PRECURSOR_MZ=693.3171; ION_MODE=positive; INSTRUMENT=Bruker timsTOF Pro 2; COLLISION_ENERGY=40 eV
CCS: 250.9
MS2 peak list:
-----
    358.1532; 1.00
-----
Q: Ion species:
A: [2M+Na]+
Q: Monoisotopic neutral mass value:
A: 335.1634
Q: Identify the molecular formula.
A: C20H21N3O2
Q: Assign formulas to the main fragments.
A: 358.1532 C20H21N3NaO2+
